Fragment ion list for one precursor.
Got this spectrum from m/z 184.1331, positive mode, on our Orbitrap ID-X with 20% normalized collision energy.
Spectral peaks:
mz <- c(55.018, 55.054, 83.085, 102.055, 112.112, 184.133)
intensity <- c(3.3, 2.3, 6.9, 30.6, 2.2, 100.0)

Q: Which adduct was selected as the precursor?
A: [M+H]+
Q: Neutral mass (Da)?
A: 183.1259
Q: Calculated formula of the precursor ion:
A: C10H18NO2+
Q: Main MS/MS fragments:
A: 102.055 C4H8NO2+, 83.085 C6H11+, 55.018 C3H3O+
Q: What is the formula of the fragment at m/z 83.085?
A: C6H11+
Q: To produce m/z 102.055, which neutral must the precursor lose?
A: C6H10
Q: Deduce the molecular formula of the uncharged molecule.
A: C10H17NO2
Q: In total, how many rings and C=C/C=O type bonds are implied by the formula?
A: 3
Q: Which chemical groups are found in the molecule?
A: carboxylic acid, tertiary amine
Q: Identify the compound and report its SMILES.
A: O=C(O)C1CN(C2CCCCC2)C1
